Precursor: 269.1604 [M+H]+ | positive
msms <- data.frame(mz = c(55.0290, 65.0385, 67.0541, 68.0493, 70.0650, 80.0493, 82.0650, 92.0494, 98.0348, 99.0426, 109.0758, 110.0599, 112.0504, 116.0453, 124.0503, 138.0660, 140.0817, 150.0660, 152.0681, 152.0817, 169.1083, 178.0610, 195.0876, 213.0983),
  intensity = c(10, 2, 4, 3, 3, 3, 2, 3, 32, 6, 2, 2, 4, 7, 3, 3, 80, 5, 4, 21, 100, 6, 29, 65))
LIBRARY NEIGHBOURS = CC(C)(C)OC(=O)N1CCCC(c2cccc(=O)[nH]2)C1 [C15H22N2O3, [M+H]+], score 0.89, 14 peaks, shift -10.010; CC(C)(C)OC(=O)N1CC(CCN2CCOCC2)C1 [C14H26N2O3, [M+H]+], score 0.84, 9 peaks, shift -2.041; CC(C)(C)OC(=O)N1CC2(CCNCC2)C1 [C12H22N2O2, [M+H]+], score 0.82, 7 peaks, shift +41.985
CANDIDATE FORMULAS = C10H22F2N4S (-0.7 ppm), C12H20N4O3 (-1.6 ppm), C7H21ClN8O (+1.6 ppm), C11H24O7 (+3.4 ppm); 5 CHNOPSFCl formulas within 5 ppm
FORMULA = C12H20N4O3
PRECURSOR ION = C12H21N4O3+
FRAGMENTS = 213.0983 C8H13N4O3+, 195.0876 C8H11N4O2+, 178.0610 C8H8N3O2+, 169.1083 C7H13N4O+, 152.0817 C7H10N3O+, 140.0817 C6H10N3O+, 99.0426 C3H5N3O+, 98.0348 C3H4N3O+
SMILES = CC(C)(C)OC(=O)N1CCCC(c2n[nH]c(=O)[nH]2)C1
INSTRUMENT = Orbitrap ID-X, MSn scans merged into one pseudo-MS2
COLLISION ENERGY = stepped or merged NCE 15/20/40/60
